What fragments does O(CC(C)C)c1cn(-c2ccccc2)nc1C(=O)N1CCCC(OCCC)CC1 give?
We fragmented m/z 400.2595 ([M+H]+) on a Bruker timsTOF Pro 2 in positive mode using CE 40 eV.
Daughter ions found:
strong (>30%): 187.0510 [C10H7N2O2+] 215.1186 [C13H15N2O+] 243.1138 [C14H15N2O2+]
medium (5-30%): 284.1401 [C16H18N3O2+]
weak (<5%): 98.0970 [C6H12N+] 173.0720 [C10H9N2O+] 225.1027 [C14H13N2O+] 170.0972 189.0668 [C10H9N2O2+] 104.0501 [C7H6N+] 134.0608 [C8H8NO+] 201.1032 [C12H13N2O+]
CCS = 201.1
